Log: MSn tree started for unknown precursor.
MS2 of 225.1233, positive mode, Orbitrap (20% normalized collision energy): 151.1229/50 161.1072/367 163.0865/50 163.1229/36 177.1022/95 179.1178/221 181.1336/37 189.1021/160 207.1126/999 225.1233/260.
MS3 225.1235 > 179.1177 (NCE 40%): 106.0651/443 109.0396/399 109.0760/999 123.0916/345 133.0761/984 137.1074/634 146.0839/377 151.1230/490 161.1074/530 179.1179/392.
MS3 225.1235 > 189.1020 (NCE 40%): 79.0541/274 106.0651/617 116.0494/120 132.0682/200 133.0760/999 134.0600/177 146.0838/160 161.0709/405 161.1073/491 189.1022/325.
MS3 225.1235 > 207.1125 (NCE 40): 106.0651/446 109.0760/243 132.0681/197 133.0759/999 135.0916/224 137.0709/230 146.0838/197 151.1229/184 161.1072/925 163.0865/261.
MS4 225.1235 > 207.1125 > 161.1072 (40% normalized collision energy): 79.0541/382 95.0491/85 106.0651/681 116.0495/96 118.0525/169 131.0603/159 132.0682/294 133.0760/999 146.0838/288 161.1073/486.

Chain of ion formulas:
C11H17N2O3+ -(CH2O2)-> C10H15N2O+
C11H17N2O3+ -(H4O2)-> C11H13N2O+
C11H17N2O3+ -(H2O)-> C11H15N2O2+ -(CH2O2)-> C10H13N2+
Adduct	[M+H]+
Formula	C11H16N2O3
Smiles	CCn1cc(C(=O)O)c(C2CCOCC2)n1
